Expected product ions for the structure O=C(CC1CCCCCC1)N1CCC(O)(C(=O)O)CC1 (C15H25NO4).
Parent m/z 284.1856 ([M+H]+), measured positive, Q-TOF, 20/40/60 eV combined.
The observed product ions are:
|m/z|Abund|
|-----|-----|
|146.0823|100|
|284.1861|98|
|110.0609|14|
|128.0716|11|
|111.1174|6|
|82.0657|6|
|99.0446|4|
|139.1124|3|
|100.0762|3|
